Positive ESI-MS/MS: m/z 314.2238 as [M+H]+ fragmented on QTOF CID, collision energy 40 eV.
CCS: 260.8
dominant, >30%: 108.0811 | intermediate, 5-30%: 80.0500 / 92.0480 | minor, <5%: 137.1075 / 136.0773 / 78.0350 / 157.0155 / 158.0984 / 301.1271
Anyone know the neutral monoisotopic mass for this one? 313.2154. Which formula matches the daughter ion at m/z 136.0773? C8H10NO+. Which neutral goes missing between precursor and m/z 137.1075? C11H15NO. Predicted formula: C19H27N3O. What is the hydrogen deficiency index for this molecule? 8. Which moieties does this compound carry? urea, benzene ring. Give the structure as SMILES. CCC(Cc1ccccc1)NC(=O)N(C)Cc1ccn(CC)c1.
